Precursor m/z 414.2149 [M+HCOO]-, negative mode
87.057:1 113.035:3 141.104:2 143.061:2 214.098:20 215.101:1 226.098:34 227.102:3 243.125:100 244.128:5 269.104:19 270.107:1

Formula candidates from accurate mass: C20H27N5O2 (+0.6 ppm), C15H30F3N5S (-1.9 ppm), C17H31ClF3N3 (+2.3 ppm), C15H27F4N5O (+4.1 ppm); 33 CHNOPSFCl formulas within 10 ppm. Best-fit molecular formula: C20H27N5O2. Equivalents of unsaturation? 10. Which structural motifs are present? amide, urea, benzene ring, pyrazole. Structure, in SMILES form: O=C(CCNC(=O)NC1CCCCC1)NCc1ccc(-c2ccn[nH]2)cc1. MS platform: Bruker timsTOF Pro 2. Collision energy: 40 eV. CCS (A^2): 193.1.
